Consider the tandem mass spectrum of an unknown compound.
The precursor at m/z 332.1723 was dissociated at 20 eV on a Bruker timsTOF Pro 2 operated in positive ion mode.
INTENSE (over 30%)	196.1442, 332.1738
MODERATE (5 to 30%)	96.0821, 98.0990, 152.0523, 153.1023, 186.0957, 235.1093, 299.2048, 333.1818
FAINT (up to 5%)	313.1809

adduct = [M+H]+
neutral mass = 331.1644
precursor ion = C16H22N5O3+
fragments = 196.1442 C10H18N3O+; 153.1023 C8H13N2O+; 98.0990 C6H12N+; 96.0821 C6H10N+
formula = C16H21N5O3
rdbe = 9
groups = tertiary amine; urea; piperidine; furan
smiles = CN1CCN(C2CCN(Cc3nc(-c4ccoc4)no3)CC2)C1=O
